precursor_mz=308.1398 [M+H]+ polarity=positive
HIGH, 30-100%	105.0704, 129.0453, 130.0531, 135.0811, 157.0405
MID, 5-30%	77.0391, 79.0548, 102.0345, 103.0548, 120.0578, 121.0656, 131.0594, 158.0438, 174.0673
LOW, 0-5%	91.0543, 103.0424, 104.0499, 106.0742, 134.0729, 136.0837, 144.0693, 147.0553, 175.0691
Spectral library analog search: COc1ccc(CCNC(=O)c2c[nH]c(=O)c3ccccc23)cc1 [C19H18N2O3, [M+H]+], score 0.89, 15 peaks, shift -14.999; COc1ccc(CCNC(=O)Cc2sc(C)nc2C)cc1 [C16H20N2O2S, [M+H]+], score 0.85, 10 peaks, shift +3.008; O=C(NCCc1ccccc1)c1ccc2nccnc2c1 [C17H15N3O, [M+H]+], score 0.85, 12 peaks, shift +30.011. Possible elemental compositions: C18H17N3O2 (+1.5 ppm), C13H17F4N3O (+5.7 ppm), C10H22ClN7S (-6.7 ppm); 31 CHNOPSFCl formulas within 10 ppm. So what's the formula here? C18H17N3O2. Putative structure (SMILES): COc1ccc(CCNC(=O)c2ccc3nccnc3c2)cc1. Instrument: Bruker timsTOF Pro 2. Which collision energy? 40 eV. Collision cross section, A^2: 165.9.
